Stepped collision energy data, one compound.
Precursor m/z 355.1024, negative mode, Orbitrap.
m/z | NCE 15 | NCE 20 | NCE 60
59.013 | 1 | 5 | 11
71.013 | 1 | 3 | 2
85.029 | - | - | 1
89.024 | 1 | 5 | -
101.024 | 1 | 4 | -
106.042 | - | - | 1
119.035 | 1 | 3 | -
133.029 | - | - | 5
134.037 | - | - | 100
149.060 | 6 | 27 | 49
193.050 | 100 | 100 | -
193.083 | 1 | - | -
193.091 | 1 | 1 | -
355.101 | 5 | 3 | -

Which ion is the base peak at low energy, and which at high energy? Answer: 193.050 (C10H9O4-) and 134.037 (C8H6O2-), respectively.
ADDUCT: [M-H]-
FORMULA: C16H20O9
CLASS: Organic oxygen compounds > Organooxygen compounds > Carbohydrates and carbohydrate conjugates
SMILES: COc1ccc(C=CC(=O)O)c(OC2OC(CO)C(O)C(O)C2O)c1
MAIN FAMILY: Asteraceae
